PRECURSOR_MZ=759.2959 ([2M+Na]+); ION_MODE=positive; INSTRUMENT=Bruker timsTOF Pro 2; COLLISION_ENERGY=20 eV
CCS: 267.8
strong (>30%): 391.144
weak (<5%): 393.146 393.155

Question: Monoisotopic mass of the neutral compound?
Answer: 368.1536
Question: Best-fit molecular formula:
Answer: C21H21FN2O3
